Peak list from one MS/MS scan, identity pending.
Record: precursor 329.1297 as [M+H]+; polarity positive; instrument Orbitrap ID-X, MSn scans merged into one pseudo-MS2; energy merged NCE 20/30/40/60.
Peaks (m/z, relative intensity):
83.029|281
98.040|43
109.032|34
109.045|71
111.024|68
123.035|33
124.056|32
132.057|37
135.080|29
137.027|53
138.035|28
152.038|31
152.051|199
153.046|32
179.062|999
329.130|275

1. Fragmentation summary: 179.062 C9H8FN2O+, 137.027 C7H4FNO+, 132.057 C9H8O+, 109.045 C7H6F+, 109.032 C6H4FN+
2. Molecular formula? C18H17FN2O3
3. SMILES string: c1cc(OC)ccc1C1CN(c2nc3ccc(F)cc3o2)CCO1
